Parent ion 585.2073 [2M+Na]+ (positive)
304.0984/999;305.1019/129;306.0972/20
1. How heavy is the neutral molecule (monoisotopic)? 281.1086
2. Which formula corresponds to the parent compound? C14H19NO3S
3. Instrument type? Bruker timsTOF Pro 2
4. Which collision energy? 20 eV
5. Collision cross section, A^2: 229.6
